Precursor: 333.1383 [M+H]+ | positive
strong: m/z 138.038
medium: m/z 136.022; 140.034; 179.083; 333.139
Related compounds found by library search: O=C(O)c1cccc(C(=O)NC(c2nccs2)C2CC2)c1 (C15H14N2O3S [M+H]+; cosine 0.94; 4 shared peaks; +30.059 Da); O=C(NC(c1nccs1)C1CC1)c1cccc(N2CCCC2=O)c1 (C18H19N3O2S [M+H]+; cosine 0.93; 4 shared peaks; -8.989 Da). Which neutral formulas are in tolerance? C16H20N4O2S (+1.0 ppm), C11H15F3N8O (-3.2 ppm), C14H27Cl2FO3 (-3.3 ppm); 64 CHNOPSFCl formulas within 10 ppm. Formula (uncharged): C16H20N4O2S. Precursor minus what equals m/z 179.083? C7H10N2S. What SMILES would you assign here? O=C(CCCc1nc(C2CC2)no1)NC(c1nccs1)C1CC1. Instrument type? Bruker timsTOF Pro 2. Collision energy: 20 eV. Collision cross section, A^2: 172.3.
